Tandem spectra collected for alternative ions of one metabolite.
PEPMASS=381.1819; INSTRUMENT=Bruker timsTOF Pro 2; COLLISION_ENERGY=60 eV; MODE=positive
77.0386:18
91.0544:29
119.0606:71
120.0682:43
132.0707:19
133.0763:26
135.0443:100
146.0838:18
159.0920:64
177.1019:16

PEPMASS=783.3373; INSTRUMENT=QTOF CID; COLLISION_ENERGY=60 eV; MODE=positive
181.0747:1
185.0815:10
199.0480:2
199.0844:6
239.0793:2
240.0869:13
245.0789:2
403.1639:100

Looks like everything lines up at 380.1746 from 381.1819 as [M+H]+, 380.1740 from 783.3373 as [2M+Na]+ neutral.
So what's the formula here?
C22H24N2O4
Peak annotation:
from the [M+H]+ precursor, 159.0920 C10H11N2+; 135.0443 C8H7O2+; 120.0682 C7H8N2+; 119.0606 C7H7N2+; 91.0544 C7H7+
SMILES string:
N(C(=O)COc1cccc2c1OC(C)(C)C2)c1ccccc1N1CCCC1=O
Identify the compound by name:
2-[(2,2-dimethyl-2,3-dihydro-1-benzofuran-7-yl)oxy]-N-[2-(2-oxopyrrolidin-1-yl)phenyl]acetamide
